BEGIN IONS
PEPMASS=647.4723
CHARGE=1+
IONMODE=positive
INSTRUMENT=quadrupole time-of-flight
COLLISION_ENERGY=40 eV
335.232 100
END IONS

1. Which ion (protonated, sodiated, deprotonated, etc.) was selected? [2M+Na]+
2. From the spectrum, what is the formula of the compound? C17H32N2O3
3. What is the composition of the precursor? C34H64N4NaO6+
